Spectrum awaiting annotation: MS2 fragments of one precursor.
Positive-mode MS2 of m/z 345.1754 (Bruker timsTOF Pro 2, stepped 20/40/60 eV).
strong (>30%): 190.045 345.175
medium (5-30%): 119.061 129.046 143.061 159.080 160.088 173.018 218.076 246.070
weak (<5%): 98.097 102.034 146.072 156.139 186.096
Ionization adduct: [M+H]+
Formula: C18H24N4OS
2D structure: C1CCCCN(C(=O)C(C)SCc2nc(N)c3ccccc3n2)C1
